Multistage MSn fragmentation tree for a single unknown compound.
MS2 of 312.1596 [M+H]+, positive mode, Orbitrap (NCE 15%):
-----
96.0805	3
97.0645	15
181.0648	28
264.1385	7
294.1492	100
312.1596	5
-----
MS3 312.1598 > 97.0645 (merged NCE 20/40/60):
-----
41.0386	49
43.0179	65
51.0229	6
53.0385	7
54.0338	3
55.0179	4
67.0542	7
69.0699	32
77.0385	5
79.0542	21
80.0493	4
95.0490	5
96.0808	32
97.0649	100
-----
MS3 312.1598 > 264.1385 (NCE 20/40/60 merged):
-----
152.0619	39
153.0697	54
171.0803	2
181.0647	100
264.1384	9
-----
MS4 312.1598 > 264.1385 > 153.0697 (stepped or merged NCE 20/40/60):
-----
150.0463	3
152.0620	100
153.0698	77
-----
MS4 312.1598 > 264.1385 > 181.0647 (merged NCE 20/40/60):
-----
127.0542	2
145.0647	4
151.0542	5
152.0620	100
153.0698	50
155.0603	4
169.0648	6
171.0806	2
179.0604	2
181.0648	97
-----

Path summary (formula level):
C19H22NO3+ -(C13H13NO2)-> C6H9O+
C19H22NO3+ -(CH4O2)-> C18H18NO+ -(C6H9NO)-> C12H9+
C19H22NO3+ -(CH4O2)-> C18H18NO+ -(C5H9N)-> C13H9O+
Formula: C19H21NO3
Smiles: O=C(NCC1(O)CCOCC1)c1ccc(-c2ccccc2)cc1
